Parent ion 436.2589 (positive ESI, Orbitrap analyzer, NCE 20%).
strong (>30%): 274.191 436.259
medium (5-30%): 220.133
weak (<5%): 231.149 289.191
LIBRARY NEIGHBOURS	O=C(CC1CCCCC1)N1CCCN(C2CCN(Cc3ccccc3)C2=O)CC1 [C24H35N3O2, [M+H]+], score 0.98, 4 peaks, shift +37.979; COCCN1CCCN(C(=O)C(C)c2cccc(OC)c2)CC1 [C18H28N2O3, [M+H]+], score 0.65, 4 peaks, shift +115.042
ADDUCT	[M+H]+
CANDIDATE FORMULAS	C21H34ClN7O (+0.7 ppm), C26H33N3O3 (-1.3 ppm), C20H38ClF4NO2 (-2.5 ppm); 33 CHNOPSFCl formulas within 5 ppm
FORMULA	C26H33N3O3
SMILES	COc1ccccc1CCC(=O)N1CCCN(C2CCN(Cc3ccccc3)C2=O)CC1
NAME	1-BENZYL-3-{4-[3-(2-METHOXYPHENYL)PROPANOYL]-1,4-DIAZEPAN-1-YL}PYRROLIDIN-2-ONE
